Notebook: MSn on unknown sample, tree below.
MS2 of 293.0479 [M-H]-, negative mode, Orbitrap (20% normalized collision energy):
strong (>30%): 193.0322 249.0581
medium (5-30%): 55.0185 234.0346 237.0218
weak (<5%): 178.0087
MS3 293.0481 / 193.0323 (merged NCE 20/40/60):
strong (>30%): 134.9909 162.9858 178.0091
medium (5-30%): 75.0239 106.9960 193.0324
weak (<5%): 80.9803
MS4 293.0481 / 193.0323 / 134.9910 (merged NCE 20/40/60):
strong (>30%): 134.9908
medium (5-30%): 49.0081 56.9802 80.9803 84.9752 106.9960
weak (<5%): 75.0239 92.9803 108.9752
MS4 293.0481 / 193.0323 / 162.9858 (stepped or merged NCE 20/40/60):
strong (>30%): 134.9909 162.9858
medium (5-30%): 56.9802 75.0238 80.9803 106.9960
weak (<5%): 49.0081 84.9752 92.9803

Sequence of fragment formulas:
C14H13O5S-, minus C4H4O3 gives C10H9O2S-, minus C3H6O gives C7H3OS-
C14H13O5S-, minus C4H4O3 gives C10H9O2S-, minus C2H6 gives C8H3O2S-
formula	C14H14O5S
smiles	COc1cc2cc(C(=O)CCC(=O)O)sc2cc1OC
name	MSA-2
